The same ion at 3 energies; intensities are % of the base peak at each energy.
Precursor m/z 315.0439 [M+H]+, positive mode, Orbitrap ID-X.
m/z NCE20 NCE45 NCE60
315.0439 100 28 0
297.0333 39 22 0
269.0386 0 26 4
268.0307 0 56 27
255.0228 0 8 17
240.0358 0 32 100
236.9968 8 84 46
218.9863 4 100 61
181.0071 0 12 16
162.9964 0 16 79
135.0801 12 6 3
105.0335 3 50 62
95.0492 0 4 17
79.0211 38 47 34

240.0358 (C13H8N2OS+) becomes the base peak at high energy, while 315.0439 (C15H11N2O4S+) holds that role at low energy.
Interpreted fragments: 297.0333 C15H9N2O3S+; 269.0386 C14H9N2O2S+; 268.0307 C14H8N2O2S+; 240.0358 C13H8N2OS+; 236.9968 C9H5N2O4S+; 218.9863 C9H3N2O3S+; 181.0071 C7H5N2O2S+; 162.9964 C7H3N2OS+
Give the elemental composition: C15H10N2O4S
Superclass/class: Organooxygen compounds / Carbonyl compounds
What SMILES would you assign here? Nc1c(C(=O)c2ccccc2)sc2[nH]c(=O)c(C(=O)O)cc12
